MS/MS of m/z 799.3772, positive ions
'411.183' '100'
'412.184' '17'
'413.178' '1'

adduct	[2M+Na]+
formula	C20H28N4O2S
instrument	Bruker timsTOF Pro 2
collision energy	20/40/60 eV combined
ccs	277.0
